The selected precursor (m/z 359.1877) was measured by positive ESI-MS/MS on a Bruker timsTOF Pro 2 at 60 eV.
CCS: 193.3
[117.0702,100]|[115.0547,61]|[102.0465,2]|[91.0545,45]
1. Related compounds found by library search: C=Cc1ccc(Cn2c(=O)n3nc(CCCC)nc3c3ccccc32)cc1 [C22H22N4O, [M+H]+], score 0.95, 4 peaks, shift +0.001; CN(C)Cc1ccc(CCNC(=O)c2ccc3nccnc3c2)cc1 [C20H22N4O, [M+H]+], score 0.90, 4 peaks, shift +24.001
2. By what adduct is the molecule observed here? [M+H]+
3. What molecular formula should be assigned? C22H22N4O
4. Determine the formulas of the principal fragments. 117.0702 C9H9+, 115.0547 C9H7+, 91.0545 C7H7+
5. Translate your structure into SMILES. C=Cc1ccc(Cn2c(=O)n3nc(CC(C)C)nc3c3ccccc32)cc1
6. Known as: 6-[(4-ethenylphenyl)methyl]-2-(2-methylpropyl)-5H,6H-[1,2,4]triazolo[1,5-c]quinazolin-5-one
